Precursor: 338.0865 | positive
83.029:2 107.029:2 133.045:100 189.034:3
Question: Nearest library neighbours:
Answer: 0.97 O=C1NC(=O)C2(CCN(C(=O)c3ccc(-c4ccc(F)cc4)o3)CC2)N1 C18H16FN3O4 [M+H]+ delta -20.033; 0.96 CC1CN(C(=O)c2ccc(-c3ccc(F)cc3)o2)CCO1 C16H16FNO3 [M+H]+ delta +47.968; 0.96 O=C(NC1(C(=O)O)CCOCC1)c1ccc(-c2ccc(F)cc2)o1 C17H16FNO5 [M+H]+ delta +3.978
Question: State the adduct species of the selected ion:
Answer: [M+H]+
Question: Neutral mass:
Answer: 337.0784
Question: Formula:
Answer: C16H16FNO4S
Question: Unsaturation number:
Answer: 9
Question: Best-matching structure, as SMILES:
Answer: O=S1(=O)CCC(C)(NC(=O)c2ccc(-c3ccc(F)cc3)o2)C1
Question: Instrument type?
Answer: Bruker timsTOF Pro 2
Question: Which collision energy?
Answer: 60 eV
Question: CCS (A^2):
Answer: 178.0
